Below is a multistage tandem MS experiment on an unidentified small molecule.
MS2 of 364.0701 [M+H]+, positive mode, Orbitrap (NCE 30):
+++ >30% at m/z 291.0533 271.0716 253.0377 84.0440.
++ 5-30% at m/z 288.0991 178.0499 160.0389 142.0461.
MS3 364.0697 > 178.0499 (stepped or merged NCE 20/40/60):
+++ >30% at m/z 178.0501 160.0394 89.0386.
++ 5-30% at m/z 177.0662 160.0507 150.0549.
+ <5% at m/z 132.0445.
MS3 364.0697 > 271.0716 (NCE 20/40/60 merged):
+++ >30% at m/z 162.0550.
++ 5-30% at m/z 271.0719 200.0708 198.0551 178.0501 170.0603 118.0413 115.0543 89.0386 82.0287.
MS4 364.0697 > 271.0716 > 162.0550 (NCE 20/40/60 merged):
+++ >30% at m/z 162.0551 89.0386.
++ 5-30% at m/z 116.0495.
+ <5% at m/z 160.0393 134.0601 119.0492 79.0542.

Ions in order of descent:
C16H15ClN3O5+ -(C2H4ClNO)-> C14H11N2O4+ -(C5H3NO2)-> C9H8NO2+
Question: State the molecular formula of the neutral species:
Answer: C16H14ClN3O5
Question: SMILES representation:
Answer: O=C(CCl)NCc1cccc2c1C(=O)N(C1CCC(=O)NC1=O)C2=O
Question: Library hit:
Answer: TNF-alpha-IN-1
